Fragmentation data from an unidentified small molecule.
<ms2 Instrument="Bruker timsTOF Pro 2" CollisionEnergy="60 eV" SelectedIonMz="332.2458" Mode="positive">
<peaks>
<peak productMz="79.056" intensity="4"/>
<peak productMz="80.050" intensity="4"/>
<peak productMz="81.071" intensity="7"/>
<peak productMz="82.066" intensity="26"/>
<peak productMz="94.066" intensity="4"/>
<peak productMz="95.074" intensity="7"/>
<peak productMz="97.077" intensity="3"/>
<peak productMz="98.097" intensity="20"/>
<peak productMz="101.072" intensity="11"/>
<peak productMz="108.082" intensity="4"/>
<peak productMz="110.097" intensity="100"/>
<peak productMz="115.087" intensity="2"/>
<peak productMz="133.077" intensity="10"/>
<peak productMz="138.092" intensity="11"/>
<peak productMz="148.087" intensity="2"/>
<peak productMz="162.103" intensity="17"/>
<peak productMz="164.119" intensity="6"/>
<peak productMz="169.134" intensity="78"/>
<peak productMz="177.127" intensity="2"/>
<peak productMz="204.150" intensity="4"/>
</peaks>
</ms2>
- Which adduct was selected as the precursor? [M+H]+
- Based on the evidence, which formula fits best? C18H29N5O
- Can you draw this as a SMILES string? CNC(=O)CN1CCC(CN(C)c2cc(C)nc(C3CC3)n2)CC1
